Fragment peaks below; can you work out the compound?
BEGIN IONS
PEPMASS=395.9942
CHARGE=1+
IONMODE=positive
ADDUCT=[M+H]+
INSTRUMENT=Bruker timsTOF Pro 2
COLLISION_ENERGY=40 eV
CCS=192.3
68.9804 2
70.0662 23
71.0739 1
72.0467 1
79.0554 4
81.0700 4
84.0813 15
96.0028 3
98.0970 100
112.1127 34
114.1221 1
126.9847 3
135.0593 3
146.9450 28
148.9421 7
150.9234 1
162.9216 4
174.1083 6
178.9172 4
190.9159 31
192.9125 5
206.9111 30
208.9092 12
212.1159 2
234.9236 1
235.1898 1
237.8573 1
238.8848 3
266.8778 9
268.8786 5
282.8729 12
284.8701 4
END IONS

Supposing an [M+H]+ ion, M works out to 395.9942 - 1.0073 = 394.9869 Da.
Elemental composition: C13H18BrNO4S2, +2.2 ppm, RDBE 5.
Proposed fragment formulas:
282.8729 C6H4BrO4S2+, loss of C7H15N
266.8778 C6H4BrO3S2+, loss of C7H15NO
206.9111 C5H4BrO2S+, loss of C8H15NO2S
190.9159 C5H4BrOS+, loss of C8H15NO3S
112.1127 C7H14N+, loss of C6H5BrO4S2
98.0970 C6H12N+, loss of C7H7BrO4S2
84.0813 C5H10N+, loss of C8H9BrO4S2
81.0700 C6H9+, loss of C7H10BrNO4S2
70.0662 C4H8N+, loss of C9H11BrO4S2
The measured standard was methyl 4-bromo-5-[cyclopropyl(2-methylpropyl)sulfamoyl]thiophene-2-carboxylate (C13H18BrNO4S2), SMILES COC(=O)c1cc(Br)c(S(=O)(=O)N(CC(C)C)C2CC2)s1.
